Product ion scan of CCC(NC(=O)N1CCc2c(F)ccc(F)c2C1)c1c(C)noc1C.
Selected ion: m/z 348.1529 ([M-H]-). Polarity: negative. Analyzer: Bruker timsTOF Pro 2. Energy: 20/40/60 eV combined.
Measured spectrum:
348.1540 <100> [C18H20F2N3O2-], 211.0688 <37> [C10H9F2N2O-], 148.0571 <25> [C9H7FN-], 113.0205 <20> [C6H3F2-], 168.0625 <15> [C9H8F2N-]
93.0150 <9> [C6H2F-], 179.0822 <8> [C9H11N2O2-], 141.0516 <7> [C8H7F2-], 328.1481 <7> [C18H19FN3O2-], 139.0360 <7> [C8H5F2-]
96.0452 <6> [C5H6NO-], 119.0298 <5> [C8H4F-], 151.0872 <4> [C8H11N2O-], 166.0468 <4> [C9H6F2N-], 146.0404 <3> [C9H5FN-]
191.0626 <3> [C10H8FN2O-], 147.0475 <2>, 127.0363 <2> [C7H5F2-]
Collision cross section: 182.1
